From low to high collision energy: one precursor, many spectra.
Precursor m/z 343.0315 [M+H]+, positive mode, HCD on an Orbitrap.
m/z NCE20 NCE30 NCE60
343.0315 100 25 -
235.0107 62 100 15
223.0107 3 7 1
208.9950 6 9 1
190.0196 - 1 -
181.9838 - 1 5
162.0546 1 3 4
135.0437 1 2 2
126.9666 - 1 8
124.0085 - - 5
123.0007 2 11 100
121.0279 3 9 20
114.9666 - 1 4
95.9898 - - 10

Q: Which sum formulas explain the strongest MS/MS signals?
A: 235.0107 C9H7N4S2+, 121.0279 C7H5O2+
Q: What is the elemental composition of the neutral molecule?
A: C15H10N4O2S2
Q: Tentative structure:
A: c1csc(-c2nn3c(C4COc5ccccc5O4)nnc3s2)c1
